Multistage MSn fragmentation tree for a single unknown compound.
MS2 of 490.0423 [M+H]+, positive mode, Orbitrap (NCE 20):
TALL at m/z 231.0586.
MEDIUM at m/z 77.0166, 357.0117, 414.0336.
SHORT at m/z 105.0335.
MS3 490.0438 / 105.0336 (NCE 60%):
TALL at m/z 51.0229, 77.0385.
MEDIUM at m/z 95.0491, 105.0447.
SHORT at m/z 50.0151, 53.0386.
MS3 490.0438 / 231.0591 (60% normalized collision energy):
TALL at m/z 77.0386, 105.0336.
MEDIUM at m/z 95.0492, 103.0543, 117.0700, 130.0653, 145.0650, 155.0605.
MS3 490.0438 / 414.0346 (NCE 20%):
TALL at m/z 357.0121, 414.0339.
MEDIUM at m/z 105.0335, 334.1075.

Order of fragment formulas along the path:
C21H21BrN3O4S+, minus C9H10BrNO3 gives C12H11N2OS+
C21H21BrN3O4S+, minus CH4N2S gives C20H17BrNO4+
Question: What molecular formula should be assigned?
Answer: C21H20BrN3O4S
Question: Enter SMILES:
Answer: O(C)c1cc(C2NC(=S)NC(c3ccccc3)=C2C(C)=O)cc(Br)c1OCC(N)=O
